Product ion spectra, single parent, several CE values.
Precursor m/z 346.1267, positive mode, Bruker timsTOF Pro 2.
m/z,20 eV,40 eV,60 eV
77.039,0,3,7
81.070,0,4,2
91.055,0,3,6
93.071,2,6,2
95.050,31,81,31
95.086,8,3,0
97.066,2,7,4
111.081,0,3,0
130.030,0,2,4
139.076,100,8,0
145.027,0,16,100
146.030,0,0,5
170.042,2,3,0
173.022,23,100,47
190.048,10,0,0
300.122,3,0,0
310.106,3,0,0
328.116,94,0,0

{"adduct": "[M+H]+", "formula": "C16H18F3NO4", "smiles": "O=C(NCC(C(=O)O)C1CCOCC1)c1ccccc1C(F)(F)F"}
